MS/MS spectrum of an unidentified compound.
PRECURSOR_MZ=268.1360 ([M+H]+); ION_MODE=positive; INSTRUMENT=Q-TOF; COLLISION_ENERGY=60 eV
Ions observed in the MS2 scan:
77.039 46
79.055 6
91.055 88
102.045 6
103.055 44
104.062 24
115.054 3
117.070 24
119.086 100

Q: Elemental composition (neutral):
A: C14H21NO2S
Q: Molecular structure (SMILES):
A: CCCNC(=O)CS(=O)Cc1cc(C)ccc1C
